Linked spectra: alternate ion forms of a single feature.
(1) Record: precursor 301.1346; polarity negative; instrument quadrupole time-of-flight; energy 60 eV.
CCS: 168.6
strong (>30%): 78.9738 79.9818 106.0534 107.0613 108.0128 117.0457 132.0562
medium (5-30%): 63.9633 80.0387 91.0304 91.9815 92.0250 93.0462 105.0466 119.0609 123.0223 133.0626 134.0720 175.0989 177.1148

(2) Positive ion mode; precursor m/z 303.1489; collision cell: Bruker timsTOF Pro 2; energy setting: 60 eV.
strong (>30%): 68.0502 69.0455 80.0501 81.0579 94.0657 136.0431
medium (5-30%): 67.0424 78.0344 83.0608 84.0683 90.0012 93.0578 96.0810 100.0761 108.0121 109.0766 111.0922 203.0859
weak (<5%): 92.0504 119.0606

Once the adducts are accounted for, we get 302.1419 from 301.1346 as [M-H]-; 302.1416 from 303.1489 as [M+H]+.
- What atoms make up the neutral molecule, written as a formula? C12H22N4O3S
- Exercise: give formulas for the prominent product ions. from the [M-H]- precursor, 117.0457 C7H5N2-; 108.0128 C2H6NO2S-; 107.0613 C6H7N2-; 79.9818 H2NO2S-; 78.9738 HNO2S-
- Proposed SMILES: CCS(=O)(=O)NCCN1CC(OC)CC1c1ncc[nH]1
- Compound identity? N-{2-[(4R)-2-(1H-imidazol-2-yl)-4-methoxypyrrolidin-1-yl]ethyl}ethane-1-sulfonamide
